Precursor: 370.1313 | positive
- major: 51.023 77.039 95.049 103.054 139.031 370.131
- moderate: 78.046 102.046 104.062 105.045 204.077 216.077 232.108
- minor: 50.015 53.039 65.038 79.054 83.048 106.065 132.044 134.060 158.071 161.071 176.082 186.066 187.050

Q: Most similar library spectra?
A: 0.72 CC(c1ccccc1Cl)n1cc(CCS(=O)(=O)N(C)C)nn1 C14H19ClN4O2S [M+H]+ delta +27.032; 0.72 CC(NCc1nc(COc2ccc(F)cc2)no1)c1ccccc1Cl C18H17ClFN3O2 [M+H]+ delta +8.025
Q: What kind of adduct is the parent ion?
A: [M+H]+
Q: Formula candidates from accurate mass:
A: C12H21ClF5N3O2 (-0.6 ppm), C17H24Cl2F3N (+0.6 ppm), C20H20ClN3O2 (-1.0 ppm), C17H20FNO7 (+4.5 ppm); 45 CHNOPSFCl formulas within 5 ppm
Q: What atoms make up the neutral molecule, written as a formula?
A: C20H20ClN3O2
Q: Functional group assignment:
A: benzene ring; aryl chloride
Q: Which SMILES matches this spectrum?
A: CCOc1ccccc1-n1ccnc(NCCc2ccc(Cl)cc2)c1=O
Q: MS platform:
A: Orbitrap ID-X, MSn scans merged into one pseudo-MS2
Q: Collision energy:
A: stepped or merged NCE 20/40/45/60
